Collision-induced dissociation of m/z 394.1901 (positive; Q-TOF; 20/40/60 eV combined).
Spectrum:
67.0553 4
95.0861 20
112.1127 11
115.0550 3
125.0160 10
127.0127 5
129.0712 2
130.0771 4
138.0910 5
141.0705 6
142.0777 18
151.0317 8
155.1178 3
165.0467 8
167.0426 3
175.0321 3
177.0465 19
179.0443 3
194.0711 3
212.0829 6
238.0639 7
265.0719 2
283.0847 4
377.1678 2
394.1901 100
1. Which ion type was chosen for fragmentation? [M+H]+
2. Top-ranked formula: C20H28ClN3O3
3. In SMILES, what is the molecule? NCCC1CCC(NC(=O)C(=O)N2CC(CO)C(c3ccc(Cl)cc3)C2)C1
